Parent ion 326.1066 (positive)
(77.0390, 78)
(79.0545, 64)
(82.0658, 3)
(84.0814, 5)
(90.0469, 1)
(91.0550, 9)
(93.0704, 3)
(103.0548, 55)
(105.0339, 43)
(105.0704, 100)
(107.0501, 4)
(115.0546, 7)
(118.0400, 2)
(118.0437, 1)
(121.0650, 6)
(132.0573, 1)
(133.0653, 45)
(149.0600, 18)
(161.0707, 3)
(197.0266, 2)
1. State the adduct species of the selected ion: [M+H]+
2. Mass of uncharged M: 325.0984
3. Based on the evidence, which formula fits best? C15H19NO5S
4. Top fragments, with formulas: 133.0653 C9H9O+; 115.0546 C9H7+; 105.0704 C8H9+; 105.0339 C7H5O+; 103.0548 C8H7+; 91.0550 C7H7+; 79.0545 C6H7+; 77.0390 C6H5+
5. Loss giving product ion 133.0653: C6H11NO4S
6. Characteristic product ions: 91.0550 = benzyl/tropylium, 84.0814 = tetrahydropyridinium (piperidine type), 77.0390 = phenyl
7. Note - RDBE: 7
8. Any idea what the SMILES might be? O=C(O)C1CCCN(S(=O)(=O)c2ccc3c(c2)CCCO3)C1
9. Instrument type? Bruker timsTOF Pro 2
10. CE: 60 eV
11. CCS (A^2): 169.9
